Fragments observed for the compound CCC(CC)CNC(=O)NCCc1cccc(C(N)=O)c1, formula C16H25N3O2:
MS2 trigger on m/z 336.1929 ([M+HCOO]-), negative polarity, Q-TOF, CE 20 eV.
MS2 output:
336.1916: 38;
290.1877: 41 <C16H24N3O2->;
146.0611: 100 <C9H8NO->;
143.1192: 26 <C7H15N2O->
CCS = 180.6
